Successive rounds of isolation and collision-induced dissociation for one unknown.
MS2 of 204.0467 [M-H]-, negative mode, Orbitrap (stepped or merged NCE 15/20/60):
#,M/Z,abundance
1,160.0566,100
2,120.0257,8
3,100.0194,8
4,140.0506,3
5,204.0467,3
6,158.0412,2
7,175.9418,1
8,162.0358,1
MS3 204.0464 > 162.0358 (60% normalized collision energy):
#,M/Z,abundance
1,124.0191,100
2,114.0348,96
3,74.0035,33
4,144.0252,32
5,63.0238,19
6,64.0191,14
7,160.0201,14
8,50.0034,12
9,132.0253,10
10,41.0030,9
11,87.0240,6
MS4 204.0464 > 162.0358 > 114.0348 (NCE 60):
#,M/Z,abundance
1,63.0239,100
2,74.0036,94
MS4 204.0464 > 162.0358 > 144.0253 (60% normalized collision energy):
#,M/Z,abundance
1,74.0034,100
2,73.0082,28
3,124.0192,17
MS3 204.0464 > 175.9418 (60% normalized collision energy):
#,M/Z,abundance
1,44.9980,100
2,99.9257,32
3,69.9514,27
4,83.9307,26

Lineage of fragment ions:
C11H7FNO2- -(C2H2O)-> C9H5FNO- -(CHFO)-> C8H4N-
C11H7FNO2- -(C2H2O)-> C9H5FNO- -(H2O)-> C9H3FN-
Question: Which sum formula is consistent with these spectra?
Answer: C11H8FNO2
Question: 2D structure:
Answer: N#Cc1cc(F)cc(C2(C(=O)O)CC2)c1
